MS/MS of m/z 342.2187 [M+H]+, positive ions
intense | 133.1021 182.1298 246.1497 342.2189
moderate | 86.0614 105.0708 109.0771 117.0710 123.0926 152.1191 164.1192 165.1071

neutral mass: 341.2103
formula: C20H27N3O2
groups: amide; benzene ring; pyrazole
smiles: Cc1nn(C)cc1C1OCCC1NC(=O)Cc1cccc(C(C)C)c1
instrument: Bruker timsTOF Pro 2
collision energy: 20/40/60 eV combined
ccs: 190.1
